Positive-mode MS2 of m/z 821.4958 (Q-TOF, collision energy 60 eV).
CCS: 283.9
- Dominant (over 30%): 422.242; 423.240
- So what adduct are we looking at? [2M+Na]+
- Anyone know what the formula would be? C23H33N3O3
- Composition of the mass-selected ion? C46H66N6NaO6+
